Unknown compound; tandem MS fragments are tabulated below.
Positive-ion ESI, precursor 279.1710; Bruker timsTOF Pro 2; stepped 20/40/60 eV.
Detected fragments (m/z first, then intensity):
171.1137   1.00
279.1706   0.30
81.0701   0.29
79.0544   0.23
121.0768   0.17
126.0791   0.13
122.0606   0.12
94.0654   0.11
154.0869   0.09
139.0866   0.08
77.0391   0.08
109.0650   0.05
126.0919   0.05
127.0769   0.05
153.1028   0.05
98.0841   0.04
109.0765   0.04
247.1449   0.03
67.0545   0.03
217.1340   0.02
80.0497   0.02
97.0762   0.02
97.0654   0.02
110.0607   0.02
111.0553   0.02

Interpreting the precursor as [M+H]+ gives M = 279.1710 - 1.0073, i.e. 278.1637 Da.
Even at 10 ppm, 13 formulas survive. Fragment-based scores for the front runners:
C15H22N2O3 +2.4 ppm, 100%
C9H23N6O2P +6.2 ppm, 87%
C8H19FN8O2 +8.0 ppm, 87%
Record: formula C15H22N2O3; mass accuracy +2.4 ppm; RDBE 6; chosen by fragment support.
Interpreting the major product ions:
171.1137 C8H15N2O2+, loss of C7H8O
139.0866 C7H11N2O+, loss of C8H12O2
126.0791 C6H10N2O+, loss of C9H13O2
121.0768 C7H9N2+, loss of C8H14O3
81.0701 C6H9+, loss of C9H14N2O3
79.0544 C6H7+, loss of C9H16N2O3
77.0391 C6H5+, loss of C9H18N2O3
We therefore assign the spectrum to C1COCCC1(COC)c1noc(C2CC2C2CC2)n1, a compound of formula C15H22N2O3.
